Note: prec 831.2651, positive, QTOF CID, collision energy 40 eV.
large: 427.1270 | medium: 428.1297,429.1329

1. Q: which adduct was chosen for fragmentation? [2M+Na]+
2. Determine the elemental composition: C23H20N2O5
